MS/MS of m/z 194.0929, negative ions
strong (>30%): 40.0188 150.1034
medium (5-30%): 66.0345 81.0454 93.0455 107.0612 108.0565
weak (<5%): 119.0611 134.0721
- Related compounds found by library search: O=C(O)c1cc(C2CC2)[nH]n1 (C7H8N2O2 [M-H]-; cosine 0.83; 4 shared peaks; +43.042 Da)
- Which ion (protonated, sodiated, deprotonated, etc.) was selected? [M-H]-
- Candidate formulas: C9H13N3O2 (-3.1 ppm)
- Candidate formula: C9H13N3O2
- Canonical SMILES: CN1CCCC1c1cc(C(=O)O)n[nH]1
- Instrument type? Orbitrap ID-X
- Energy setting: 30% (normalized)
